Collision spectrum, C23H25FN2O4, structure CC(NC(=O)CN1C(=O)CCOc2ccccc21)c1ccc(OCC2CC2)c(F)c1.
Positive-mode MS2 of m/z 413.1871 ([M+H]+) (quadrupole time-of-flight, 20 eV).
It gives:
DOMINANT (30-100%)	139.0559,193.1027
INTERMEDIATE (5-30%)	176.0715,204.0659
Ion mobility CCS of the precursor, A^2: 287.5
